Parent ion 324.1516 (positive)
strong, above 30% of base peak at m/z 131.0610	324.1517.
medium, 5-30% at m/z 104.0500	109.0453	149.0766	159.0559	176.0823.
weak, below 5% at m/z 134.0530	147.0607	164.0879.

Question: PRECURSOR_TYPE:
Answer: [M+H]+
Question: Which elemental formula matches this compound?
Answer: C19H18FN3O
Question: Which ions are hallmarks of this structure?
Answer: 109.0453 = fluorobenzyl
Question: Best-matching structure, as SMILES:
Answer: O=C(Cc1c[nH]c2ncccc12)NC1CCCc2ccc(F)cc21
Question: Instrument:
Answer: Bruker timsTOF Pro 2
Question: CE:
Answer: stepped 20/40/60 eV
Question: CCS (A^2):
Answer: 179.8
